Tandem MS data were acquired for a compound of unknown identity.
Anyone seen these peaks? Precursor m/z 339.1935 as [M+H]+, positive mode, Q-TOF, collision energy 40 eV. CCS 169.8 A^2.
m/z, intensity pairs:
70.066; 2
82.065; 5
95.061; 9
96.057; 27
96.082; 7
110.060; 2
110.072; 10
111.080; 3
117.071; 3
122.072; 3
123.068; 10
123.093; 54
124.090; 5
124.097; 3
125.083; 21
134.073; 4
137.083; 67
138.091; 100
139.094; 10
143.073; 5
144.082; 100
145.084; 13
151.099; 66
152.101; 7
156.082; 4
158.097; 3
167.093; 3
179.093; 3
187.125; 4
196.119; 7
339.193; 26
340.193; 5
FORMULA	C18H22N6O
RDBE	11
SMILES	Cc1nnc2n1CCN(CC(=O)NCCc1c[nH]c3ccccc13)C2
